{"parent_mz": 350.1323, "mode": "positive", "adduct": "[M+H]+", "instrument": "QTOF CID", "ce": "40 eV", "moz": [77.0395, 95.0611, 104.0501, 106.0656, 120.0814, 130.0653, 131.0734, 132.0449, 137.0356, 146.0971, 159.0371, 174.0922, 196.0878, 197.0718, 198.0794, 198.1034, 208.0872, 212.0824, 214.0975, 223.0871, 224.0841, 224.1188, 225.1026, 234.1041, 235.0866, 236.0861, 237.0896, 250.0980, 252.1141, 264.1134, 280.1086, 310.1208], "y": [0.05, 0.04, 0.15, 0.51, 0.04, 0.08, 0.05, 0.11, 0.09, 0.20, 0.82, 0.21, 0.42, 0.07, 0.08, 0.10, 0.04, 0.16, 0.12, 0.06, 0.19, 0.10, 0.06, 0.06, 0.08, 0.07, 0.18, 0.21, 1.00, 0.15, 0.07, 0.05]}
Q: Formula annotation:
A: C17H17F2N3O3
Q: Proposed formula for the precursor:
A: C17H18F2N3O3+
Q: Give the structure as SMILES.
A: Cn1ncc(C(=O)OCC2CC(=O)N(c3ccccc3)C2)c1C(F)F
